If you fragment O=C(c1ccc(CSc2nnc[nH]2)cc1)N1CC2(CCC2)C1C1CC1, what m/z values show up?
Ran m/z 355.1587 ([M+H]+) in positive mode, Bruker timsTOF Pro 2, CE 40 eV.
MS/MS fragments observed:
picco 218.039 int. 45 C10H8N3OS+
picco 190.044 int. 17 C9H8N3S+
picco 185.059 int. 18
picco 157.064 int. 7 C11H9O+
picco 149.006 int. 100 C8H5OS+
picco 134.060 int. 11 C8H8NO+
picco 121.102 int. 8 C9H13+
picco 121.011 int. 9 C7H5S+
picco 118.042 int. 46
picco 106.066 int. 14 C7H8N+
picco 93.070 int. 23 C7H9+
picco 91.054 int. 10 C7H7+
picco 90.047 int. 13 C7H6+
picco 79.055 int. 20 C6H7+
picco 77.039 int. 10 C6H5+
CCS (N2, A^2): 193.6
